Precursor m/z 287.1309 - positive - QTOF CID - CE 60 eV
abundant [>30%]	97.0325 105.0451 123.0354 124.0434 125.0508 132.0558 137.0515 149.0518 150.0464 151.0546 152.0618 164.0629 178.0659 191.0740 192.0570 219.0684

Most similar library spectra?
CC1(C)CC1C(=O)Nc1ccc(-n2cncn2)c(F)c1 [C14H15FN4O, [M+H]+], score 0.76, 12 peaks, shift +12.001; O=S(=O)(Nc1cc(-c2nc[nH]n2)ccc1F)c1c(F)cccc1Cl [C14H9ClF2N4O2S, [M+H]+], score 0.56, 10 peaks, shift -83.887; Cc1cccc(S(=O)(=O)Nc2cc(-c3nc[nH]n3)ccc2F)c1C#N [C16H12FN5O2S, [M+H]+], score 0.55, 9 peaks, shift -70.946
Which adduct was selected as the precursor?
[M+H]+
Formula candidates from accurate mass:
C15H15FN4O (+2.2 ppm), C8H23N4O3PS (+2.7 ppm), C7H22N6O2S2 (-3.3 ppm), C14H19FO5 (+6.9 ppm), C10H22O9 (-9.6 ppm); 32 CHNOPSFCl formulas within 10 ppm
Anyone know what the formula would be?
C15H15FN4O
Best-matching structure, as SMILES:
O=C(CC1C=CCC1)Nc1ccc(-n2cncn2)c(F)c1
